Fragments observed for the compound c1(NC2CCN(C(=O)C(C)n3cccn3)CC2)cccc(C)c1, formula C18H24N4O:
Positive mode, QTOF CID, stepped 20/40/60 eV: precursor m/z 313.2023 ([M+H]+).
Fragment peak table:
• 68.0494 = 0.05 C4H6N+
• 82.0650 = 0.08 C5H8N+
• 84.0807 = 0.11 C5H10N+
• 95.0606 = 1.00 C5H7N2+
• 110.0967 = 0.07 C7H12N+
• 131.0728 = 0.04 C9H9N+
• 134.0968 = 0.05 C9H12N+
• 146.0972 = 0.04 C10H12N+
• 152.0824 = 0.06 C7H10N3O+
• 206.1293 = 0.44 C11H16N3O+
• 230.1295 = 0.15
• 313.2027 = 0.54 C18H25N4O+
